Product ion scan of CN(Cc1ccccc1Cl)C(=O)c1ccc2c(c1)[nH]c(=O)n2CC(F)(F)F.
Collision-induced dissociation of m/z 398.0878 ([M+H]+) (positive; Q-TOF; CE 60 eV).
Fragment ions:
SMALL [0-5%]: 165.0461; 172.0510 | MEDIUM [5-30%]: 89.0386; 215.0430; 243.0385; 98.9998; 187.0479 | LARGE [30-100%]: 125.0157
